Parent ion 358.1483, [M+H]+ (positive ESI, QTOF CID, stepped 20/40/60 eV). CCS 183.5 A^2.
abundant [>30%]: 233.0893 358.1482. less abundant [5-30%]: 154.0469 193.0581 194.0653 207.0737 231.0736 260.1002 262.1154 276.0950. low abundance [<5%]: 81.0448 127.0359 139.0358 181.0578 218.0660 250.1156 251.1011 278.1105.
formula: C18H17F2N5O
smiles: O=C(Cn1cccn1)NC1CCc2nc(-c3ccc(F)cc3F)cn2C1
